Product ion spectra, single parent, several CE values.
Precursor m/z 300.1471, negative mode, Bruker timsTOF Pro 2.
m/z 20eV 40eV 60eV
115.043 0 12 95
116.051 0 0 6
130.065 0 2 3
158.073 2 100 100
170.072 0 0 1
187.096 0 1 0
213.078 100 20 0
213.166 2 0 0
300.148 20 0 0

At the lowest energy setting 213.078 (C11H9N4O-) is the base peak; at the highest, 158.073 (C9H8N3-) is.
Ion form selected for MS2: [M-H]-. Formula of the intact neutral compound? C15H19N5O2. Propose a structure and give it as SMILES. O=C(NCCc1nc(-c2ccccc2)n[nH]1)N1CCOCC1. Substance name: N-[2-(3-phenyl-1H-1,2,4-triazol-5-yl)ethyl]morpholine-4-carboxamide.
